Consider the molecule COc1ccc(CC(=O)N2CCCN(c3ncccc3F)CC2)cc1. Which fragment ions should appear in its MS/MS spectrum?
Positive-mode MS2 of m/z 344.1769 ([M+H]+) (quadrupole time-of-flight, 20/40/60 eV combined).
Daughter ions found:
```
344.177=1.000
206.118=0.074
196.125=0.539
153.083=0.387
139.067=0.353
125.051=0.343
121.065=0.864
96.025=0.027
91.055=0.049
78.046=0.033
77.039=0.055
```
Ion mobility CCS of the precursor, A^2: 169.3
